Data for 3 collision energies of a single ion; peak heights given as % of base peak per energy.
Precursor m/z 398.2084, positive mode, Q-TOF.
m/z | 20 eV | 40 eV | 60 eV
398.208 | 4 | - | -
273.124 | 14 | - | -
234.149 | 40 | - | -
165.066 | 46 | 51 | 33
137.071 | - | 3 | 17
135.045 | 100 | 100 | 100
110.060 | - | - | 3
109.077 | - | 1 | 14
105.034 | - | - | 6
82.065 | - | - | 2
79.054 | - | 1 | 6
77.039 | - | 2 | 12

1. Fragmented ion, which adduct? [M+H]+
2. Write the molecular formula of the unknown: C22H27N3O4
3. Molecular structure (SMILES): Cc1ccn(C)c(=O)c1NC(=O)N(Cc1ccc2c(c1)OCO2)C1CCCCC1
